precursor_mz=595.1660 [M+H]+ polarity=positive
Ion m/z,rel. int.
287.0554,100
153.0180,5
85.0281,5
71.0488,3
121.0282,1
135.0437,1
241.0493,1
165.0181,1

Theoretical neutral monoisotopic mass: 594.1585. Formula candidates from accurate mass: C27H30O15 (+0.4 ppm), C33H19F5N6 (-0.7 ppm), C24H30F4N4O5S2 (-1.1 ppm), C20H27ClF3N10O4P (-1.3 ppm); 451 CHNOPSFCl formulas within 5 ppm. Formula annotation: C27H30O15. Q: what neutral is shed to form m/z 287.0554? C12H20O9. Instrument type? Orbitrap ID-X. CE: NCE 60.
